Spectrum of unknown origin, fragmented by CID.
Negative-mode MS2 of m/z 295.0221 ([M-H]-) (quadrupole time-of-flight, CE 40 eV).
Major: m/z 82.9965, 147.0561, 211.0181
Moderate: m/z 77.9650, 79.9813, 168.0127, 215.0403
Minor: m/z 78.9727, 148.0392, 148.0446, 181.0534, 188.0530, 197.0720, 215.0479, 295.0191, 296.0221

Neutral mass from [M-H]-: 295.0221 + 1.0073 = 296.0294 Da.
Formula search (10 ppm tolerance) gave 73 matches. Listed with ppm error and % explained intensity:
C12H12N2O3S2 +1.5 ppm, 99%
C9H13FN2O4S2 -2.4 ppm, 99%
C9H10F2N2O5S +5.2 ppm, 99%
Result: C12H12N2O3S2 (+1.5 ppm, RDBE 8). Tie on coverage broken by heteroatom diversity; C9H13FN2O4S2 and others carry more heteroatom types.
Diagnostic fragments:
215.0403 C12H9NOS-, loss of H2NO2S
211.0181 C8H7N2O3S-, loss of C4H4S
168.0127 C7H6NO2S-, loss of C5H5NOS
82.9965 C4H3S-, loss of C8H8N2O3S
79.9813 H2NO2S-, loss of C12H9NOS
77.9650 NO2S-, loss of C12H11NOS
Confirmed: Cc1ccc(NC(=O)c2ccsc2)cc1S(N)(=O)=O (C12H12N2O3S2).
